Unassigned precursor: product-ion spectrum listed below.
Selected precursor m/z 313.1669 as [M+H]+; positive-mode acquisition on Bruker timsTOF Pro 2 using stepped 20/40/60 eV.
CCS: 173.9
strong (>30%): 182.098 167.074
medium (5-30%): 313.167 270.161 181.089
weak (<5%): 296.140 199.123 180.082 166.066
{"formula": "C17H20N4O2", "groups": "amide, urea, benzene ring, pyridine", "smiles": "Cc1cccc(C(NC(=O)C(C)NC(N)=O)c2ccccn2)c1"}
